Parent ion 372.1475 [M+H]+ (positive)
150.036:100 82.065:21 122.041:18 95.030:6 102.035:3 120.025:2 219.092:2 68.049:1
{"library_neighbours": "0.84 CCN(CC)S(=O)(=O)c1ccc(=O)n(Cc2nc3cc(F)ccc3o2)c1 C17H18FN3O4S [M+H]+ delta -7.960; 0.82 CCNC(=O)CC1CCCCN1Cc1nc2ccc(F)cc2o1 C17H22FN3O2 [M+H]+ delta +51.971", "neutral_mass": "371.1394", "formula": "C18H18FN5O3", "fragments": "150.036 C8H5FNO+; 122.041 C7H5FN+; 82.065 C5H8N+", "smiles": "O=C(NC1CC1)c1noc(C2CCCN2Cc2nc3cc(F)ccc3o2)n1", "name": "N-cyclopropyl-5-{1-[(5-fluoro-1,3-benzoxazol-2-yl)methyl]pyrrolidin-2-yl}-1,2,4-oxadiazole-3-carboxamide", "instrument": "Bruker timsTOF Pro 2", "collision_energy": "60 eV", "ccs": "184.4"}
